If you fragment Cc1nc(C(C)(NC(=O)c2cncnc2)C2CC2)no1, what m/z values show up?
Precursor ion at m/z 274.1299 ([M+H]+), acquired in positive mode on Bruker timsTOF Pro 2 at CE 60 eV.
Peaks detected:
strong (>30%): 79.029 81.045 97.040 107.025
medium (5-30%): 80.037 92.049 96.045 124.053
CCS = 170.1
